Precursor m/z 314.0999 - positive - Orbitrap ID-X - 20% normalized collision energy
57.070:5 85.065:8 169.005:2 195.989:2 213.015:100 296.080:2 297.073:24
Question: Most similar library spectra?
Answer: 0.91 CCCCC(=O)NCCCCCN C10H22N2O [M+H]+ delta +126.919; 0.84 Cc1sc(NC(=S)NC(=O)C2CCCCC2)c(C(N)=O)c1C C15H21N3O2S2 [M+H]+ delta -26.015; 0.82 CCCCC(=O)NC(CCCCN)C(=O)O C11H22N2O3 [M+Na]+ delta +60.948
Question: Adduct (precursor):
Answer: [M+H]+
Question: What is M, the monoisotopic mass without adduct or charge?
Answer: 313.0919
Question: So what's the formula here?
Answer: C13H19N3O2S2
Question: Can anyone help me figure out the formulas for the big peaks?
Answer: 297.073 C13H17N2O2S2+, 213.015 C8H9N2OS2+, 85.065 C5H9O+, 57.070 C4H9+
Question: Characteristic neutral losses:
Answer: H3N (ammonia) to 297.073
Question: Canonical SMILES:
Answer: Cc1sc(NC(=S)NC(=O)CC(C)C)c(C(N)=O)c1C
